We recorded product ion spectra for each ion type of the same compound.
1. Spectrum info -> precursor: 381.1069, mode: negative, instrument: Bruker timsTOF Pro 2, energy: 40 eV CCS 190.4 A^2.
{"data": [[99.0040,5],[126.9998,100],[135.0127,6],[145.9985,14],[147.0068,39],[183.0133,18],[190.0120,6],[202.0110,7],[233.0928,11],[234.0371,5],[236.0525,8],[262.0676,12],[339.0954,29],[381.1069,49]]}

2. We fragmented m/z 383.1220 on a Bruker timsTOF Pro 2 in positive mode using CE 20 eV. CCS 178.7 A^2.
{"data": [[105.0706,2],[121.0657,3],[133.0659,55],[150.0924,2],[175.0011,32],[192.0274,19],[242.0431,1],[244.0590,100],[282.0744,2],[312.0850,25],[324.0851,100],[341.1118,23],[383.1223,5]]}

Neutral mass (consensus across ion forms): 382.1142 from 381.1069 as [M-H]-; 382.1147 from 383.1220 as [M+H]+
Formula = C18H17F3N2O4
Fragments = from the [M-H]- precursor, 339.0954 C16H14F3N2O3-, 183.0133 C8H3F2NO2-, 147.0068 C6H2F3O-, 145.9985 C6HF3O-, 126.9998 C6HF2O-
Smiles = CC(=O)NCc1ccc(C2CCCN2C(=O)c2cc(F)c(F)c(O)c2F)o1
